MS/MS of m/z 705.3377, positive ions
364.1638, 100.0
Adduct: [2M+Na]+
Neutral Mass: 341.1739
Formula: C19H23N3O3
Precursor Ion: C38H46N6NaO6+
Fragments: 364.1638 C19H23N3NaO3+
Instrument: Bruker timsTOF Pro 2
Collision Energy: 20/40/60 eV combined
Ccs: 256.8
